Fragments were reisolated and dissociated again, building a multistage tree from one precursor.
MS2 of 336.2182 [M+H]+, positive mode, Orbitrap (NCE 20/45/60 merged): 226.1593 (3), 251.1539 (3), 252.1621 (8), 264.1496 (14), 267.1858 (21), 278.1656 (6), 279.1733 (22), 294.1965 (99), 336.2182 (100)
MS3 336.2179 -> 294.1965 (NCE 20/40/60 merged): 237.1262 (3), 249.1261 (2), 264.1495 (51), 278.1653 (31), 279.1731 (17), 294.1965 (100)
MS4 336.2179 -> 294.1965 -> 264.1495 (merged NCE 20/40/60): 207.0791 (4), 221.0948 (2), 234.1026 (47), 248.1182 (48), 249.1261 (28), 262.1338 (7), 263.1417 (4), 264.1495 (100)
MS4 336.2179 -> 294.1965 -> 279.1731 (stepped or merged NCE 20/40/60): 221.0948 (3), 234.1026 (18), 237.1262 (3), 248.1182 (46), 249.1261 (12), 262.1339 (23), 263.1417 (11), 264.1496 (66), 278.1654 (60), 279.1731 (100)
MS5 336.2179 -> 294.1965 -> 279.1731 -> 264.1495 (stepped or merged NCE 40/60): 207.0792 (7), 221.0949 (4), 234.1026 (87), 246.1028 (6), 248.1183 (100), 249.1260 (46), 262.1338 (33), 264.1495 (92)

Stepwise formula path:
C20H26N5+ -(CH2N2)-> C19H24N3+ -(C2H6)-> C17H18N3+
C20H26N5+ -(CH2N2)-> C19H24N3+ -(CH3)-> C18H21N3+ -(CH3)-> C17H18N3+
Question: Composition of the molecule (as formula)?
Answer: C20H25N5
Question: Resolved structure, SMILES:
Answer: CC(C)(C)c1ccnc(-c2cc(C(C)(C)C)cc(C(N)=NC#N)n2)c1
